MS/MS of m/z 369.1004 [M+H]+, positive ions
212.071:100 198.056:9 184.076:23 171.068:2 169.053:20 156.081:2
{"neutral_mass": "368.0928", "candidate_formulas": "C20H17ClN2O3 (+1.0 ppm), C16H21ClF3O2P (+3.1 ppm), C13H19F3N4OS2 (-5.7 ppm); 144 CHNOPSFCl formulas within 10 ppm", "formula": "C20H17ClN2O3", "groups": "amide; methoxy; benzene ring; pyridine; aryl chloride", "name": "N-(5-chloro-2-methoxyphenyl)-4-methoxy-3-(pyridin-2-yl)benzamide", "smiles": "c1ccnc(-c2cc(C(=O)Nc3cc(Cl)ccc3OC)ccc2OC)c1", "instrument": "Bruker timsTOF Pro 2", "collision_energy": "40 eV", "ccs": "195.5"}
